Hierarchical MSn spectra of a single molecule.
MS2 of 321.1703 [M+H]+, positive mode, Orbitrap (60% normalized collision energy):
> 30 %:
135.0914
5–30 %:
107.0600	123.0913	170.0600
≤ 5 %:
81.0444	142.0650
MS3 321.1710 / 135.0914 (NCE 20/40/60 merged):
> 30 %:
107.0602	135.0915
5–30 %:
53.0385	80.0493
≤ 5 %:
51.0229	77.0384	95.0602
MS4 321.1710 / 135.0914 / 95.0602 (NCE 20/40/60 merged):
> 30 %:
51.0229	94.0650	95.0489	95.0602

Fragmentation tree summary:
C19H21N4O+, minus C11H10N2O gives C8H11N2+, minus C3H4 gives C5H7N2+
{"formula": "C19H20N4O", "smiles": "O=C(NCc1cnn2c1CCCC2)c1ccc(-n2cccc2)cc1"}
